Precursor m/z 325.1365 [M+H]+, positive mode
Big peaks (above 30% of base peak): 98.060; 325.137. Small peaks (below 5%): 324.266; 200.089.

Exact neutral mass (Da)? 324.1285
Neutral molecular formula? C16H18F2N2O3
Fragmentation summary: 98.060 C5H8NO+
Molecular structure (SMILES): C1(=O)CCC(C(=O)N2CCOC(c3ccc(F)c(F)c3)C2)N1C
What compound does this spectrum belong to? (5R)-5-[2-(3,4-difluorophenyl)morpholine-4-carbonyl]-1-methylpyrrolidin-2-one
Instrument: Bruker timsTOF Pro 2
Which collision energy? 20 eV
CCS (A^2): 179.7
